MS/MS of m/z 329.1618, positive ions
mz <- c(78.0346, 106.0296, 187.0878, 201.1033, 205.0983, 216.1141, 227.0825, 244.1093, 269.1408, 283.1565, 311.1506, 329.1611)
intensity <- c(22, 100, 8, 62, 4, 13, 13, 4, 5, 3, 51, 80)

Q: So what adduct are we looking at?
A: [M+H]+
Q: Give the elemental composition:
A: C17H20N4O3
Q: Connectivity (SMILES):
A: N#Cc1ccc(CN2CCCC(O)(Cc3nc(C4CC4)no3)C2)o1
Q: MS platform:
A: Bruker timsTOF Pro 2
Q: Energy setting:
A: 20/40/60 eV combined
Q: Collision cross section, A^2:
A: 179.3
